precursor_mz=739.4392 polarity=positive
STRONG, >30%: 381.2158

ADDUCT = [2M+Na]+
FORMULA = C21H30N2O3
INSTRUMENT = Bruker timsTOF Pro 2
COLLISION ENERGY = 40 eV
CCS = 266.5
